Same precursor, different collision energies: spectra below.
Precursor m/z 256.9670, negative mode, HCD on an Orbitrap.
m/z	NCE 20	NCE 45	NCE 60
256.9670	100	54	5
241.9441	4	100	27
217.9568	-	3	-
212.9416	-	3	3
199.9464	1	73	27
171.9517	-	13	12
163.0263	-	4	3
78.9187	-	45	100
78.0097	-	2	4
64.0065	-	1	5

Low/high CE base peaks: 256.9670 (C7H6BrN4O2-) / 78.9187 (Br-).
Question: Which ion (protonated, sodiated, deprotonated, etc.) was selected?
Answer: [M-H]-
Question: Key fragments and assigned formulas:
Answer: 241.9441 C6H3BrN4O2-, 78.9187 Br-
Question: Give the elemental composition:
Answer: C7H7BrN4O2
Question: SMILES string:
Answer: Cn1c(=O)c2[nH]c(Br)nc2n(C)c1=O
Question: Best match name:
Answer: 8-Bromotheophylline
